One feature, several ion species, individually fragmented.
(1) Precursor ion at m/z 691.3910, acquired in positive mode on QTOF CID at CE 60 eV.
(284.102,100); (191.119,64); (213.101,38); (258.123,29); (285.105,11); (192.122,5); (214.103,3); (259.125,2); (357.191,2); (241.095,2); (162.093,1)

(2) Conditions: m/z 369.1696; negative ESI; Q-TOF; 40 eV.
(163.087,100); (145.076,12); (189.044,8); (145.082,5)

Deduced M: 334.2009 from 691.3910 as [2M+Na]+; 334.2002 from 369.1696 as [M+Cl]-.
{"formula": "C17H26N4O3", "fragments": "from the [2M+Na]+ precursor, 284.102 C15H14N3O3+; 258.123 C14H16N3O2+; 213.101 C11H14N2NaO+; 191.119 C11H15N2O+", "smiles": "Cc1cccc(N(CCC(N)=O)CC(=O)NC(=O)NC(C)(C)C)c1"}
